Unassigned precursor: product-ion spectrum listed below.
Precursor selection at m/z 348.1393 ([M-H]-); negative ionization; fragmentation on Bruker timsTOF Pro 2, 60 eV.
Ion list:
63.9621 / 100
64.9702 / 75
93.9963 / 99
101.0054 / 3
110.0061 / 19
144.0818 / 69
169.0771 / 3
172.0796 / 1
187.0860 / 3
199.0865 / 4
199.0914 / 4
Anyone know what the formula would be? C17H23N3O3S
Deduced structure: CNS(=O)(=O)C1CCN(C(=O)c2cc3c(C)cc(C)cc3[nH]2)CC1
Molecule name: 1-(4,6-dimethyl-1H-indole-2-carbonyl)-N-methylpiperidine-4-sulfonamide
